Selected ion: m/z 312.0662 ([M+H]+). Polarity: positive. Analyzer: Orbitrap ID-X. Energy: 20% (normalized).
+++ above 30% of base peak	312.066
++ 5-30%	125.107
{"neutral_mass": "311.0592", "candidate_formulas": "C14H15Cl2N3O (-0.9 ppm), C9H11F6NO4 (-1.0 ppm), C7H16F3N3O3S2 (+1.3 ppm), C15H10ClN5O (+4.9 ppm); 33 CHNOPSFCl formulas within 5 ppm", "formula": "C14H15Cl2N3O", "precursor_ion": "C14H16Cl2N3O+", "fragments": "125.107 C7H13N2+", "groups": "amide; benzene ring; pyrazole; aryl chloride", "smiles": "CCCc1cc(C(=O)Nc2cccc(Cl)c2Cl)n(C)n1"}
